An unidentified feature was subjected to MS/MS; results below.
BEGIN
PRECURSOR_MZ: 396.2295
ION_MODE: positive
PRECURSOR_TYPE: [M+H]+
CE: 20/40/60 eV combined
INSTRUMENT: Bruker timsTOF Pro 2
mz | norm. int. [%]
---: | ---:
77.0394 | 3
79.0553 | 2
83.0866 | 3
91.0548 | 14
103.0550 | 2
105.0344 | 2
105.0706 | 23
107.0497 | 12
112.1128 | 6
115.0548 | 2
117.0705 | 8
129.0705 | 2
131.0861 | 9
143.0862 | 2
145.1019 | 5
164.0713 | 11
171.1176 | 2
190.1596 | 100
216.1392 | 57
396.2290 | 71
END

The [M+H]+ assignment implies a neutral mass of 396.2295 - 1.0073 = 395.2222 Da.
Tolerance 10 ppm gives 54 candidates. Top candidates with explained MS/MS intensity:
C21H34NO4P -0.8 ppm, 99%
C23H29N3O3 +3.4 ppm, 96%
C17H30N7O2P +6.0 ppm, 99%
Candidate C23H29N3O3 preferred (+3.4 ppm, RDBE 11); candidates such as C21H34NO4P achieve the same coverage only with more heteroatom kinds.
With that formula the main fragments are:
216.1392 C14H18NO+, loss of C9H12N2O2
190.1596 C13H20N+, loss of C10H10N2O3
107.0497 C7H7O+, loss of C16H23N3O2
105.0706 C8H9+, loss of C15H21N3O3
91.0548 C7H7+, loss of C16H23N3O3; benzyl/tropylium
Give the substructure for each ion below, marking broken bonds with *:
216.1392 *C(=O)N1CCCC(C)(c2ccccc2)CC1
190.1596 *N1CCCC(C)(c2ccccc2)CC1
105.0706 *C(*)(C)c1ccccc1
91.0548 *Cc1cccc(*)c1
Correct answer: CC1(c2ccccc2)CCCN(C(=O)NCc2cccc(OCC(N)=O)c2)CC1 with formula C23H29N3O3
